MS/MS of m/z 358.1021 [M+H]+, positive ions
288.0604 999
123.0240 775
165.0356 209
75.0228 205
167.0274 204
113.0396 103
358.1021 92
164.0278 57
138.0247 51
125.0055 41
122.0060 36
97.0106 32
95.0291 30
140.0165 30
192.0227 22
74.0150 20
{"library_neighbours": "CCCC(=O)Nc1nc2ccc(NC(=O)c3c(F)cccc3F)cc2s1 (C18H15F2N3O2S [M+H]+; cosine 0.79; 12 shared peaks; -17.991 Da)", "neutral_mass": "357.0947", "candidate_formulas": "C18H16FN3O2S (+0.3 ppm), C8H20ClF3N5O3P (+1.1 ppm), C15H17F2N3O3S (-2.9 ppm), C17H15N3O6 (-3.5 ppm), C11H13F2N9OS (+4.6 ppm); 52 CHNOPSFCl formulas within 5 ppm", "formula": "C18H16FN3O2S", "smiles": "CCCC(=O)Nc1nc2ccc(NC(=O)c3ccccc3F)cc2s1", "instrument": "Orbitrap ID-X, MSn scans merged into one pseudo-MS2", "collision_energy": "NCE 20/30/40/60 merged"}
